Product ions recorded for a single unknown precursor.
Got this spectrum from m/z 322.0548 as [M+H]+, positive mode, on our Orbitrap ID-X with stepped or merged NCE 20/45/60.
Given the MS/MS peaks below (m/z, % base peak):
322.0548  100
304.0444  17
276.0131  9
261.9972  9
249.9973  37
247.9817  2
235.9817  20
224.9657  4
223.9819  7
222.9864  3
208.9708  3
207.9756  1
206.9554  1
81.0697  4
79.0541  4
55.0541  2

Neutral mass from [M+H]+: 322.0548 - 1.0073 = 321.0475 Da.
Elemental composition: C14H16BrN3O, -0.5 ppm, RDBE 8.
Major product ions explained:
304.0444 C14H15BrN3+, loss of water (H2O)
276.0131 C12H11BrN3+, loss of C2H6O
261.9972 C11H9BrN3+, loss of C3H8O
249.9973 C10H9BrN3+, loss of C4H8O
235.9817 C9H7BrN3+, loss of C5H10O
223.9819 C8H7BrN3+, loss of C6H10O
208.9708 C8H6BrN2+, loss of C6H11NO
81.0697 C6H9+, loss of C8H8BrN3O
79.0541 C6H7+, loss of C8H10BrN3O
Matched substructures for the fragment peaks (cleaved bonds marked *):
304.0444 *CC1CCCN(c2ncc3cc(Br)ccc3n2)C1
276.0131 *CCCN(C*)c1ncc2cc(Br)ccc2n1
223.9819 *N(*)c1ncc2cc(Br)ccc2n1
208.9708 *c1ncc2cc(Br)ccc2n1
Conclusion: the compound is n1cc2cc(Br)ccc2nc1N1CCCC(CO)C1, formula C14H16BrN3O.
